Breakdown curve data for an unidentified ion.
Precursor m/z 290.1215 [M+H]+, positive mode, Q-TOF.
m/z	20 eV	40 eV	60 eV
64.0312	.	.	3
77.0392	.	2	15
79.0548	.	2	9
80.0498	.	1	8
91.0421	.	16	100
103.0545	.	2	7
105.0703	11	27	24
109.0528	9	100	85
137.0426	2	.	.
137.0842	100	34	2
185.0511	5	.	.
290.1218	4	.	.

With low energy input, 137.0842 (C8H11NO+) is the prominent product ion; with high energy input, 91.0421 (C6H5N+) is.
1. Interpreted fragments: 137.0842 C8H11NO+; 109.0528 C6H7NO+; 105.0703 C8H9+; 91.0421 C6H5N+; 77.0392 C6H5+
2. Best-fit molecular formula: C16H19NO2S
3. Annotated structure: c1ccc(OCC)nc1CS(=O)Cc1ccccc1C
4. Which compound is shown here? 2-ethoxy-6-{[(2-methylphenyl)methanesulfinyl]methyl}pyridine
